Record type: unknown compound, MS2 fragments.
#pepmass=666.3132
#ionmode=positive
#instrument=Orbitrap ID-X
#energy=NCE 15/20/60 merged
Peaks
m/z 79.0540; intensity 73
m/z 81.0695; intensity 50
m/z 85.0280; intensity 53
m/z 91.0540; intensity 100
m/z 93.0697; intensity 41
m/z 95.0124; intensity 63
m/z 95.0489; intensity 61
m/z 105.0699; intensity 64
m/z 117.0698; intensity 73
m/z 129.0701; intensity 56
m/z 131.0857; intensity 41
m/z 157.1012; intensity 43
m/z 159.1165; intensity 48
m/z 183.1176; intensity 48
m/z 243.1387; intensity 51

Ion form [M+H]+; neutral M computed as 666.3132 - 1.0073 = 665.3059.
Formula: C33H47NO13, +1.8 ppm, RDBE 11 (one of 316 candidates at 5 ppm).
How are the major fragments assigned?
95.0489 C6H7O+, loss of C27H41NO12
95.0124 C5H3O2+, loss of C28H45NO11
85.0280 C4H5O2+, loss of C29H43NO11
Here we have Natamycin, C33H47NO13, whose SMILES is CC1CC=CC=CC=CC=CC(OC2OC(C)C(O)C(N)C2O)CC2OC(O)(CC(O)CC3OC3C=CC(=O)O1)CC(O)C2C(=O)O.
Which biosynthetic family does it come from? Polyketides / Macrolides
